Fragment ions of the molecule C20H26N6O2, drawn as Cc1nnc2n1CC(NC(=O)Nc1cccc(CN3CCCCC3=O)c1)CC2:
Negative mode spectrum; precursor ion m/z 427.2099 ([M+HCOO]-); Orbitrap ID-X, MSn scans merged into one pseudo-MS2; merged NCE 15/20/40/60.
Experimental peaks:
381.204:624[C20H25N6O2-] 203.119:999[C12H15N2O-] 185.108:36[C12H13N2-] 177.078:20[C8H9N4O-] 175.088:21[C10H11N2O-] 151.099:34[C7H11N4-] 98.061:276[C5H8NO-] 96.046:23[C5H6NO-] 68.051:29[C4H6N-] 44.998:24 41.998:67[CNO-]
